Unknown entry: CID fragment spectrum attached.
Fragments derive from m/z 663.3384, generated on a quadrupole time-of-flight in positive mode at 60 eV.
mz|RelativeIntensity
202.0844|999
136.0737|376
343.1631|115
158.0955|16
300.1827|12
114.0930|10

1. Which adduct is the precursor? [2M+Na]+
2. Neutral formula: C17H24N2O4
3. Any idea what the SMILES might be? COCC1(C(=O)O)CCCN1C(=O)c1ccc(C(C)(C)C)cn1
4. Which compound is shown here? 1-(5-tert-butylpyridine-2-carbonyl)-2-(methoxymethyl)pyrrolidine-2-carboxylic acid
